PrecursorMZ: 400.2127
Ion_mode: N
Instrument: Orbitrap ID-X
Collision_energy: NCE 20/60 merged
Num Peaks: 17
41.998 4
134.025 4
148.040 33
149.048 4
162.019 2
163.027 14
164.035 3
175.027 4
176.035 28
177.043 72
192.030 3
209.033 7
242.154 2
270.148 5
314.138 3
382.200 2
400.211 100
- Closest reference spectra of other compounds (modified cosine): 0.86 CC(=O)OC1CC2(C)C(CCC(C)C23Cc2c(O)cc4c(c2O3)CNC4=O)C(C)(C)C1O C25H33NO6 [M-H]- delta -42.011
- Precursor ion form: [M-H]-
- Computed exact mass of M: 401.2202
- Candidate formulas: C23H31NO5 (-0.6 ppm), C19H27F4N5 (-0.7 ppm), C20H32FNO6 (-3.5 ppm), C14H30F3N7OS (+3.8 ppm), C16H36FN3O3S2 (+4.4 ppm); 28 CHNOPSFCl formulas within 5 ppm
- State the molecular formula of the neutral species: C23H31NO5
- What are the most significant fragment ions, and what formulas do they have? 177.043 C9H7NO3-; 176.035 C9H6NO3-; 175.027 C9H5NO3-; 163.027 C8H5NO3-; 149.048 C8H7NO2-; 148.040 C8H6NO2-; 134.025 C7H4NO2-; 41.998 CNO-
- Are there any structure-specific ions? 41.998 = cyanate
- Structural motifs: lactam, phenol, alcohol, benzene ring
- What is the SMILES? CC1CCC2C(C)(C)C(O)C(O)CC2(C)C12Cc1c(O)cc3c(c1O2)CNC3=O
- State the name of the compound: Chartarlactam J
